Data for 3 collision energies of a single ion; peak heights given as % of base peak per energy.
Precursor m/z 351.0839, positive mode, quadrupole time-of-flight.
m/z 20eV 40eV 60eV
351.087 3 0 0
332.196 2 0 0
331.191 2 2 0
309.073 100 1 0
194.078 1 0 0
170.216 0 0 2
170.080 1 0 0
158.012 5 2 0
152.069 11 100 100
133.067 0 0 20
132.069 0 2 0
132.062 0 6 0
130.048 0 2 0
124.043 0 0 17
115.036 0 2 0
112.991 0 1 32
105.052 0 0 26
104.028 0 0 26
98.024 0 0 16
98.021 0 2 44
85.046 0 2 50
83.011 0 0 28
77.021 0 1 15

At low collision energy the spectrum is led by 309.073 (C11H13ClF3N4O+); at high energy, 152.069 (C6H9F3N+) takes over.
{"adduct": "[M+H]+", "fragments": "309.073 C11H13ClF3N4O+; 152.069 C6H9F3N+; 105.052 C5H7F2+; 98.021 C2H3F3N+; 83.011 C2H2F3+; 77.021 C3H3F2+", "formula": "C13H14ClF3N4O2", "smiles": "CC(=O)N1CC(NC(=O)c2ncncc2Cl)CCC1C(F)(F)F", "name": "N-[1-acetyl-6-(trifluoromethyl)piperidin-3-yl]-5-chloropyrimidine-4-carboxamide"}
